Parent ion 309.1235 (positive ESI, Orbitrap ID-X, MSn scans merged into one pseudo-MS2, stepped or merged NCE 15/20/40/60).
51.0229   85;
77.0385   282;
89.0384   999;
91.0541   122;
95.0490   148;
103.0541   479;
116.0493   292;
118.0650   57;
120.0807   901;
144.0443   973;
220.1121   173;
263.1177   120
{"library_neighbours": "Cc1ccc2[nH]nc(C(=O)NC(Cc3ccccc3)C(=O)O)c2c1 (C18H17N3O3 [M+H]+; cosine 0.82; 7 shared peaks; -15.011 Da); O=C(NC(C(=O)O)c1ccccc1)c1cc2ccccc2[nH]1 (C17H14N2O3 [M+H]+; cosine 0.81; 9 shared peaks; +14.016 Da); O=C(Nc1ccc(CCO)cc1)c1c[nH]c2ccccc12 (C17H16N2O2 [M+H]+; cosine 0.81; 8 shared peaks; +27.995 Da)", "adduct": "[M+H]+", "neutral_mass": "308.1161", "formula": "C18H16N2O3", "fragments": "144.0443 C9H6NO+, 120.0807 C8H10N+, 116.0493 C8H6N+, 103.0541 C8H7+, 89.0384 C7H5+", "diagnostic_ions": "120.0807 = phenylalanine immonium; 91.0541 = benzyl/tropylium; 77.0385 = phenyl", "rdbe": "12", "smiles": "O=C(NC(Cc1ccccc1)C(=O)O)c1cc2ccccc2[nH]1"}
